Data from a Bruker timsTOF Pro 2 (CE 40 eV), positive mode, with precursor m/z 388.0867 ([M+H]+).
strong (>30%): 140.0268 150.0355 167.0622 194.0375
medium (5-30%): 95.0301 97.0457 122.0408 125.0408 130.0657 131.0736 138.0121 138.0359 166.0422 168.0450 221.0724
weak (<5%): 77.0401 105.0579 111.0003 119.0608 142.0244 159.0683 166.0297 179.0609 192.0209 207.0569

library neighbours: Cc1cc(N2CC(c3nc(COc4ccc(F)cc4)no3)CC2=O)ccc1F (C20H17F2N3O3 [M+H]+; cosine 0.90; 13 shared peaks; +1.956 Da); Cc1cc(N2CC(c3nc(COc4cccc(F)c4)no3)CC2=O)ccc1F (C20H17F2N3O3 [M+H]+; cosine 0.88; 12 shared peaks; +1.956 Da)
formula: C19H15ClFN3O3
precursor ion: C19H16ClFN3O3+
rdbe: 13
smiles: O=C1CC(c2nc(COc3cccc(F)c3)no2)CN1c1ccc(Cl)cc1
